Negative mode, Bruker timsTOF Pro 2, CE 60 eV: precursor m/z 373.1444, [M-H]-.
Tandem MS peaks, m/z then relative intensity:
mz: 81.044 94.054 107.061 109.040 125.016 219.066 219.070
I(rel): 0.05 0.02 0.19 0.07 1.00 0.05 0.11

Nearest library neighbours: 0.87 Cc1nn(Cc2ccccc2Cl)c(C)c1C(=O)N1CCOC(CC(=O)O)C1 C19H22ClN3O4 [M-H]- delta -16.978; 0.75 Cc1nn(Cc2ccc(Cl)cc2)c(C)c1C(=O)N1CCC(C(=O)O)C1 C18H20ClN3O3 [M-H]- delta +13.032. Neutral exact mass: 374.1510. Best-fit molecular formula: C19H23ClN4O2. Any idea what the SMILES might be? Cc1nn(Cc2ccc(Cl)cc2)c(C)c1C(=O)NC1CCC(C(N)=O)C1.
